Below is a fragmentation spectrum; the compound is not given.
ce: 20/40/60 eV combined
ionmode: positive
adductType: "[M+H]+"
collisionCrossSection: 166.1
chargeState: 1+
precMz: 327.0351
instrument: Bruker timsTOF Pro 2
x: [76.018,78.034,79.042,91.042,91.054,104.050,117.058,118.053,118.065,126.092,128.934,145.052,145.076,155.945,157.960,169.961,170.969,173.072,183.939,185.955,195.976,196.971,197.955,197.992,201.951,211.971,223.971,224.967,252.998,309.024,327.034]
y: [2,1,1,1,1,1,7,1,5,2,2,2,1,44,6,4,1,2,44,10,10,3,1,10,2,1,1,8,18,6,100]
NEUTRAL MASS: 326.0266
PRECURSOR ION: C13H16BrN2O3+
FRAGMENTS: 252.998 C10H10BrN2O+, 183.939 C6H3BrNO+, 155.945 C5H3BrN+
FORMULA: C13H15BrN2O3
RDBE: 7
GROUPS: carboxylic acid, amide, pyridine, aryl bromide
NAME: 3-[1-(5-bromopyridin-3-yl)-N-cyclopropylformamido]-2-methylpropanoic acid
SMILES: C1CC1N(CC(C)C(=O)O)C(=O)c1cncc(Br)c1
